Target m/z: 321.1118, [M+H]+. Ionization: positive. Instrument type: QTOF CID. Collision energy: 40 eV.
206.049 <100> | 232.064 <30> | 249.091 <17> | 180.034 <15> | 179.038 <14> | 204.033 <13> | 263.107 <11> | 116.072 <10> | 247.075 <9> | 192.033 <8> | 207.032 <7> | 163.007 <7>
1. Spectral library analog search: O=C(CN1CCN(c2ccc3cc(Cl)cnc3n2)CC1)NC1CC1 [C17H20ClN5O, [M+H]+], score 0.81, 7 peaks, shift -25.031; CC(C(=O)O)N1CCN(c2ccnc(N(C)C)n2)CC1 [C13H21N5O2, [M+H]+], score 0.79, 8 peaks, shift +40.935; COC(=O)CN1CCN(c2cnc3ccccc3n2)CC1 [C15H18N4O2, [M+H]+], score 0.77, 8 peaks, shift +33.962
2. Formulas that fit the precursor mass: C15H17ClN4O2 (+1.6 ppm), C13H21O7P (+6.4 ppm), C10H14F6N4O (-8.3 ppm); 69 CHNOPSFCl formulas within 10 ppm
3. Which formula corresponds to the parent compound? C15H17ClN4O2
4. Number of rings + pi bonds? 9
5. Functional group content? amide; methoxy; pyridine; piperazine; aryl chloride
6. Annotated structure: COCC(=O)N1CCN(c2ccc3cc(Cl)cnc3n2)CC1
7. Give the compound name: 1-[4-(6-chloro-1,8-naphthyridin-2-yl)piperazin-1-yl]-2-methoxyethan-1-one
